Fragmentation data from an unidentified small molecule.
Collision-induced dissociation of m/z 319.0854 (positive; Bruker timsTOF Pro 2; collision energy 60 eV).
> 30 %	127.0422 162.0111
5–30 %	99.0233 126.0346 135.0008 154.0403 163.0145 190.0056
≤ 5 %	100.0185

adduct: [M+H]+
formula: C16H15ClN2O3
smiles: O=C(O)C1CCN(C(=O)c2cc(Cl)cc3cccnc23)CC1
name: 1-(6-chloroquinoline-8-carbonyl)piperidine-4-carboxylic acid
